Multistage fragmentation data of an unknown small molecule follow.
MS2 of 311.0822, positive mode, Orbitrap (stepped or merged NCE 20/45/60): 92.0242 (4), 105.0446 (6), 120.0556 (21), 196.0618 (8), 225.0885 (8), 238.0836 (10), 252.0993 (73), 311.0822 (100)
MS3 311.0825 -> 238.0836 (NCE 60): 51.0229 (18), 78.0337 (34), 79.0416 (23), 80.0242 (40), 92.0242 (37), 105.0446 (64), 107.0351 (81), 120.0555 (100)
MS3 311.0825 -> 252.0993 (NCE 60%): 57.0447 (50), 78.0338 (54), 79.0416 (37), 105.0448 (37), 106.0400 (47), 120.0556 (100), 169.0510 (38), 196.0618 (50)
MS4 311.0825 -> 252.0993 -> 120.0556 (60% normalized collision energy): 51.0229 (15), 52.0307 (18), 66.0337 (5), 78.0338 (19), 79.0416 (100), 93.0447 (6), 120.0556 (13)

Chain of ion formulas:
C13H11N8S+ -(CHNS)-> C12H10N7+
What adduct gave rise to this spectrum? [M+H]+. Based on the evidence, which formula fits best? C13H10N8S. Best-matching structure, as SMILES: Cn1c(Sc2ncc(C#N)c(N)n2)nnc1-c1ccncc1.
